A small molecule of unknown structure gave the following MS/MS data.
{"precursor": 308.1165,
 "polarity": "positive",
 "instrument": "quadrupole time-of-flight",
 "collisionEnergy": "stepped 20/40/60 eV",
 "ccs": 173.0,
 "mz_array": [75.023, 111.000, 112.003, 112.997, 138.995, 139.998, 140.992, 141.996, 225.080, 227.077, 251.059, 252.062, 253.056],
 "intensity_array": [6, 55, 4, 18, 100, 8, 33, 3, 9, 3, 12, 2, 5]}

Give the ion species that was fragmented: [M+H]+
Neutral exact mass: 307.1088
Best-matching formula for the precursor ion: C15H19ClN3O2+
Propose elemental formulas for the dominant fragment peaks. 251.059 C12H12ClN2O2+; 225.080 C11H14ClN2O+; 138.995 C7H4ClO+; 111.000 C6H4Cl+; 75.023 C6H3+
Formula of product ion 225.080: C11H14ClN2O+
Interpret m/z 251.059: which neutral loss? C3H7N
Proposed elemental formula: C15H18ClN3O2
Degrees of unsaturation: 8
Functional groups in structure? amide; urea; benzene ring; piperazine; aryl chloride
Identify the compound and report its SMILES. O=C(NC1CC1)N1CCN(C(=O)c2cccc(Cl)c2)CC1
Title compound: 4-(3-chlorobenzoyl)-N-cyclopropylpiperazine-1-carboxamide
